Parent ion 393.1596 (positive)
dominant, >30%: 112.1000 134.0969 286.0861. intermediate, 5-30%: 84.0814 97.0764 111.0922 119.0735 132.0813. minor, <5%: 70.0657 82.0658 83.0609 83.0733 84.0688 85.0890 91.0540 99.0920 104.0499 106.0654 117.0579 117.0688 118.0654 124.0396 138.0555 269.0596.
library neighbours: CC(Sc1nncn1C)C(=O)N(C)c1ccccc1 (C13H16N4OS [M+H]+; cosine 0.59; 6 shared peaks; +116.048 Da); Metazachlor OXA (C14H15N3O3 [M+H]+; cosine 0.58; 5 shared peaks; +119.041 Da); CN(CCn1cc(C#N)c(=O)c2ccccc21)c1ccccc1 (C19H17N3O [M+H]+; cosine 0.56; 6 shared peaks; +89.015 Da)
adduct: [M+H]+
candidate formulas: C11H30ClN6O3PS (-0.8 ppm), C23H24ClF3 (+1.2 ppm), C18H24N4O4S (+1.3 ppm), C24H19F3N2 (+5.8 ppm); 129 CHNOPSFCl formulas within 10 ppm
formula: C18H24N4O4S
fragments: 286.0861 C11H16N3O4S+; 134.0969 C9H12N+; 132.0813 C9H10N+; 112.1000 C6H12N2+; 111.0922 C6H11N2+
rdbe: 9
name: 5-[(4-{2-[methyl(phenyl)amino]ethyl}piperazin-1-yl)sulfonyl]furan-2-carboxamide
smiles: CN(CCN1CCN(S(=O)(=O)c2ccc(C(N)=O)o2)CC1)c1ccccc1
instrument: Bruker timsTOF Pro 2
collision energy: 40 eV
ccs: 188.9
